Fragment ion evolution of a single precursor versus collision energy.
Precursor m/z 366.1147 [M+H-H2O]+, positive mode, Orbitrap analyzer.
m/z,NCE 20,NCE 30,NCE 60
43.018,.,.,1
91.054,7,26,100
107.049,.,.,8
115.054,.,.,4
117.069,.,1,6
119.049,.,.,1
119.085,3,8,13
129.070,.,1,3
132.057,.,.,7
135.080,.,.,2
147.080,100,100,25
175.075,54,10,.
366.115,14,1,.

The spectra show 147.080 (C10H11O+) as the strongest signal at low energy, with 91.054 (C7H7+) taking its place at high energy.
fragments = 175.075 C11H11O2+; 147.080 C10H11O+; 119.085 C9H11+; 91.054 C7H7+
formula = C21H21NO4S
smiles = COc1ccccc1C1(C(=O)NCC(O)(c2ccsc2)c2ccco2)CC1
